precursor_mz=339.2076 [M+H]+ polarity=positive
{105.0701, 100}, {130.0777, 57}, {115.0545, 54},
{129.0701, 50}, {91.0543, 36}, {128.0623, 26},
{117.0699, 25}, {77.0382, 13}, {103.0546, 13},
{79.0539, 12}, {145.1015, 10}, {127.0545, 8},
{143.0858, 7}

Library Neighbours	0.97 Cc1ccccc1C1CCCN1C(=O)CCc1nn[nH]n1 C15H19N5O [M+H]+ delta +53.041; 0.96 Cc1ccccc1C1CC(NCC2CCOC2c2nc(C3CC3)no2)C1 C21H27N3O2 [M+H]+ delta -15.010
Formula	C21H26N2O2
Fragments	130.0777 C10H10+; 115.0545 C9H7+; 105.0701 C8H9+
Diagnostic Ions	91.0543 = benzyl/tropylium, 77.0382 = phenyl
Smiles	Cc1ccccc1C1CC(NCc2ccnc(OC3CCOC3)c2)C1
Instrument	Bruker timsTOF Pro 2
Collision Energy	60 eV
Ccs	187.2
